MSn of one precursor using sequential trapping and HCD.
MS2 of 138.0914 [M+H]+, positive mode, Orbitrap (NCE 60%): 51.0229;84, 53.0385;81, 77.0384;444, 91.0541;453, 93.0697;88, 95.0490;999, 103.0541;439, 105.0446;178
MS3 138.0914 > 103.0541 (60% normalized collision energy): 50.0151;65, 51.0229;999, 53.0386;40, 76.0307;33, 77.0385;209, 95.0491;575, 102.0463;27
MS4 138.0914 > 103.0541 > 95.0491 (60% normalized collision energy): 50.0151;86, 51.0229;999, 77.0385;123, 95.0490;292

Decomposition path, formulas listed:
C8H12NO+ -(H5NO)-> C8H7+
Q: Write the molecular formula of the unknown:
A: C8H11NO
Q: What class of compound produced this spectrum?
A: Phenethylamines
Q: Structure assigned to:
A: m-Tyramine
Q: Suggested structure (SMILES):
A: NCCc1cccc(O)c1
